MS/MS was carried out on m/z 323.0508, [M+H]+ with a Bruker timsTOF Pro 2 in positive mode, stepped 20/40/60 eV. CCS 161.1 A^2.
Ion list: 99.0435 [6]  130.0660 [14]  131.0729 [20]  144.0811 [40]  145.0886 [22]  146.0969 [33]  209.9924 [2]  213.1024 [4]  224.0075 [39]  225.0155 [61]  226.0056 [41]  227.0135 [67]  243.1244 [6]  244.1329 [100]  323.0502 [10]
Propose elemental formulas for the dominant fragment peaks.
244.1329 C13H16N4O+, 225.0155 C10H12BrN+, 224.0075 C10H11BrN+, 146.0969 C10H12N+, 144.0811 C10H10N+
Which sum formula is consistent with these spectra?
C13H15BrN4O
Hydrogen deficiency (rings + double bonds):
8
Structural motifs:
aniline nitrogen; benzene ring; aryl bromide
What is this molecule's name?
5-[(7-bromo-6-methyl-1,2,3,4-tetrahydroquinolin-1-yl)methyl]-2,3-dihydro-1H-1,2,4-triazol-3-one
Structure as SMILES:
Cc1cc2c(cc1Br)N(Cc1nc(=O)[nH][nH]1)CCC2
